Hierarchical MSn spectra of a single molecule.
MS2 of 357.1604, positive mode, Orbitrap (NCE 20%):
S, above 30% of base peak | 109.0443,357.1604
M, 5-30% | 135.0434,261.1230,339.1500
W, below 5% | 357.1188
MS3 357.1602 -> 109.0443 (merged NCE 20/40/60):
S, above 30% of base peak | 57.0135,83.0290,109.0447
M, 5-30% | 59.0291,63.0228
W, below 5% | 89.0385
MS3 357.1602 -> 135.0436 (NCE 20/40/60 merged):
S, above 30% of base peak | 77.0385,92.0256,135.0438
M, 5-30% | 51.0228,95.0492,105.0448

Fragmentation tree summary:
C20H22FN2O3+ -(C13H16N2O3)-> C7H6F+
C20H22FN2O3+ -(C12H15FN2O)-> C8H7O2+
Q: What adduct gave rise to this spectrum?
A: [M+H]+
Q: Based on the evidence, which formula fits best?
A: C20H21FN2O3
Q: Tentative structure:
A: C(c1ccc(F)cc1)N1CC(CNC(=O)COc2ccccc2)CC1=O
